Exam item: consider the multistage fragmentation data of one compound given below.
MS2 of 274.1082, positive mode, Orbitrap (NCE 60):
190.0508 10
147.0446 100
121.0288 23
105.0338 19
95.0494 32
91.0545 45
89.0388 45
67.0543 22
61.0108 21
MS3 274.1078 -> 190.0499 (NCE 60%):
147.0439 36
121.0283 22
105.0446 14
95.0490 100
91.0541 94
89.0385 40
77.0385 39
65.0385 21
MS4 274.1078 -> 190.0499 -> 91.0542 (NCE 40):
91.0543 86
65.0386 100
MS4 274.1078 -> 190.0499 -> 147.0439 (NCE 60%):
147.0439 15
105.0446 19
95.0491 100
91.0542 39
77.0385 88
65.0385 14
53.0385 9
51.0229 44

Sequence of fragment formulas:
C15H16NO4+ -(C5H8O)-> C10H8NO3+ -(CHNO)-> C9H7O2+
ADDUCT: [M+H]+
FORMULA: C15H15NO4
SMILES: C(NC(=O)c1cc(=O)c2ccccc2o1)C1(O)CCC1
